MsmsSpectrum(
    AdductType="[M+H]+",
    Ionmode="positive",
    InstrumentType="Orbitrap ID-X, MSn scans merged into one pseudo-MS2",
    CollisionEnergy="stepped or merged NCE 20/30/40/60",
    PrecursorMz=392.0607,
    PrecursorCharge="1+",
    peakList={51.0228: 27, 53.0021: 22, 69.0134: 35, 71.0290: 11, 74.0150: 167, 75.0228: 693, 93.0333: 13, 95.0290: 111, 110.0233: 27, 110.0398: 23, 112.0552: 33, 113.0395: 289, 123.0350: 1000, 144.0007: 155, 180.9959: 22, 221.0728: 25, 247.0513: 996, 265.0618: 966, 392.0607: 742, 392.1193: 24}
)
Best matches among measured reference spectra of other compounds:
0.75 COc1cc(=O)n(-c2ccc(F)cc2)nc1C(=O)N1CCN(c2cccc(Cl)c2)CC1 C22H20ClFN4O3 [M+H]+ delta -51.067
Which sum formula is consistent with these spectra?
C18H12ClF2N3O3
Which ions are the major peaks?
247.0513 C12H8FN2O3+; 95.0290 C6H4F+; 75.0228 C6H3+
If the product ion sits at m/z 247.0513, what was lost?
C6H5ClFN
Contained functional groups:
amide; methoxy; benzene ring; aryl fluoride; aryl chloride
What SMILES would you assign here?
c1(=O)cc(OC)c(C(=O)Nc2ccc(F)c(Cl)c2)nn1-c1ccc(F)cc1
